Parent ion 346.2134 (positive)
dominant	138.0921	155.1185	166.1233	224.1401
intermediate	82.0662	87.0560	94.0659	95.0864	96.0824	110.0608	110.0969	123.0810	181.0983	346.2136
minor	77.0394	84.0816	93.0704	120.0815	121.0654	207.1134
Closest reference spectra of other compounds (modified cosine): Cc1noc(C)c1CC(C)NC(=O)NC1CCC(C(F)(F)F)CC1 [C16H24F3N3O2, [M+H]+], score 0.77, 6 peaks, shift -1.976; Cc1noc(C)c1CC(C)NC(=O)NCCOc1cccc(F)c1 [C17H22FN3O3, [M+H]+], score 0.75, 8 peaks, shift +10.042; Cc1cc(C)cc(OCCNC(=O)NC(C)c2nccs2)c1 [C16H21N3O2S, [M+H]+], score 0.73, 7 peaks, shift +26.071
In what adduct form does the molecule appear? [M+H]+
Deduce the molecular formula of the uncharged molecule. C19H27N3O3
Product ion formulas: 224.1401 C11H18N3O2+; 166.1233 C10H16NO+; 155.1185 C8H15N2O+; 138.0921 C8H12NO+; 87.0560 C3H7N2O+
In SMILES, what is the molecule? Cc1cc(C)cc(OCCNC(=O)NC2CCC(=O)NC23CCC3)c1
Can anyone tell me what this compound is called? 1-[2-(3,5-dimethylphenoxy)ethyl]-3-{6-oxo-5-azaspiro[3.5]nonan-9-yl}urea
Instrument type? Bruker timsTOF Pro 2
Energy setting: stepped 20/40/60 eV
CCS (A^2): 177.3
